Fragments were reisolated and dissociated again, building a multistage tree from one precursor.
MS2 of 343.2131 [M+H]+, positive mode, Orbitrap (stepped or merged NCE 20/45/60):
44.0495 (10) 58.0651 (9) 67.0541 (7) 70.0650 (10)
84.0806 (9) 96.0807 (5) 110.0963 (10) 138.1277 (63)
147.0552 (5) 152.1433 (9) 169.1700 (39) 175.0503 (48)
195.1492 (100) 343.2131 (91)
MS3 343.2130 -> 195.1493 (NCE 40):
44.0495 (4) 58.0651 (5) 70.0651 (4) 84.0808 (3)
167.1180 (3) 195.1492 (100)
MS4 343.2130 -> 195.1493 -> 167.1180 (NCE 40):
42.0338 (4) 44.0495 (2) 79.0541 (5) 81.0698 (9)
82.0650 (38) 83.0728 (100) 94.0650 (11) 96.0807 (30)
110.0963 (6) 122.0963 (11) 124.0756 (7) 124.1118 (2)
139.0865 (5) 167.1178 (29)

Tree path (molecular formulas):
C19H27N4O2+ -(C8H8N2O)-> C11H19N2O+ -(C2H4)-> C9H15N2O+
1. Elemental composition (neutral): C19H26N4O2
2. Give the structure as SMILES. Cc1nc2c(NC(=O)N3CCCC4(CCN(C)CC4)C3)cccc2o1
